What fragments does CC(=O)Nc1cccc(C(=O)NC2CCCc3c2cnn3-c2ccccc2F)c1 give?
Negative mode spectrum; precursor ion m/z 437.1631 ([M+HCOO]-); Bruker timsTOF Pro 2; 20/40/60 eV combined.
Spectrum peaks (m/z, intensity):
391.1580 1.00 C22H20FN4O2-; 177.0671 0.23 C9H9N2O2-; 135.0563 0.13 C7H7N2O-; 134.0614 0.03 C8H8NO-; 213.0833 0.03 C13H10FN2-
CCS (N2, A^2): 206.4
